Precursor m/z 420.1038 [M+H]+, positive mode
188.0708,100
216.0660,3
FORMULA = C19H18FN3O5S
FRAGMENTS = 216.0660 C12H10NO3+, 188.0708 C11H10NO2+
SMILES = Cc1ccc2c(c1)C(=O)N(C(C)C(=O)Nc1ccc(F)c(NS(C)(=O)=O)c1)C2=O
INSTRUMENT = Orbitrap ID-X
COLLISION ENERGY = NCE 15%
